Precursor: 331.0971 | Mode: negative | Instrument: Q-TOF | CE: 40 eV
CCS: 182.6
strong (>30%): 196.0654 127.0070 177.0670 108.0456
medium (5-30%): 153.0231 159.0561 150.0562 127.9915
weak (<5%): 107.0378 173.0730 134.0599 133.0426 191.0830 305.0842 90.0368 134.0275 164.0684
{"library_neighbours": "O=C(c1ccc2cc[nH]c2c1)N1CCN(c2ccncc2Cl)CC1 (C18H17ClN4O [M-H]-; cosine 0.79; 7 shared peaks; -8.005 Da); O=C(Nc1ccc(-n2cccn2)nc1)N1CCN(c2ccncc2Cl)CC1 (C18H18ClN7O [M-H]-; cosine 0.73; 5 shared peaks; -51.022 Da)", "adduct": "[M-H]-", "neutral_mass": "332.1040", "formula": "C16H17ClN4O2", "fragments": "196.0654 C9H11ClN3-, 177.0670 C9H9N2O2-, 127.0070 C5H4ClN2-", "smiles": "C1CN(c2ccc(Cl)cn2)CCN1C(=O)c1ccc(C)[nH]c1=O"}
